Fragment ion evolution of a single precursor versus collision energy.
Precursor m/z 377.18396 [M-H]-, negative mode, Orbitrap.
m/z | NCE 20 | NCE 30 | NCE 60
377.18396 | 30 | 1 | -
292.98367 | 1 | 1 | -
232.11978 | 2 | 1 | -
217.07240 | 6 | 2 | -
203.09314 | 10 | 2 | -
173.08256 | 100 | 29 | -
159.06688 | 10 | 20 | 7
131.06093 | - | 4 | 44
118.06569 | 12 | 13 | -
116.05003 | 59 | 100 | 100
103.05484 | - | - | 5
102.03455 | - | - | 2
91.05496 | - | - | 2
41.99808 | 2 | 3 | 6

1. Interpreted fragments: 173.08256 C9H9N4-; 159.06688 C8H7N4-; 131.06093 C8H7N2-
2. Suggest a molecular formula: C19H22N8O
3. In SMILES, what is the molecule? Cc1ccc(-c2nnn(CC(=O)NC3CCCN(c4cccnn4)C3)n2)cc1
